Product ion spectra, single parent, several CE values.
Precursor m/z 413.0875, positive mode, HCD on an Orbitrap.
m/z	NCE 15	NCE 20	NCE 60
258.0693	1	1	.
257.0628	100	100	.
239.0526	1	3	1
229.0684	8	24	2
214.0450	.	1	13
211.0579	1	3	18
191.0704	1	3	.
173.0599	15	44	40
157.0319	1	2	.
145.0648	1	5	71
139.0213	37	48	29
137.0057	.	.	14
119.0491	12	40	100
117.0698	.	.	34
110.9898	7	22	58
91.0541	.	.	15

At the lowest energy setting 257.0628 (C15H13O2S+) is the base peak; at the highest, 119.0491 (C8H7O+) is.
{"adduct": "[M+H]+", "fragments": "257.0628 C15H13O2S+, 229.0684 C14H13OS+, 214.0450 C13H10OS+, 211.0579 C14H11S+, 173.0599 C11H9O2+, 145.0648 C10H9O+, 139.0213 C7H7OS+, 137.0057 C7H5OS+", "formula": "C22H20O4S2", "smiles": "Cc1ccc(C(=O)C(CC(=O)c2ccsc2)S(=O)(=O)c2ccc(C)cc2)cc1"}
